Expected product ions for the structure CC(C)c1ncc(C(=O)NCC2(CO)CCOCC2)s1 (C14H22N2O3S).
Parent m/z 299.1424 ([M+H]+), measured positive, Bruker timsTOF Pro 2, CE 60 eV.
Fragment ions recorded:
LARGE, >30%: [112.0223 [C5H6NS+]; 113.0301 [C5H7NS+]]
MEDIUM, 5-30%: [83.9907 [C3H2NS+]; 86.0064 [C3H4NS+]; 126.0379 [C6H8NS+]; 127.0448 [C6H9NS+]; 128.0537 [C6H10NS+]]
SMALL, <5%: [84.9986 [C3H3NS+]; 94.0658 [C6H8N+]]
CCS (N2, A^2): 176.0
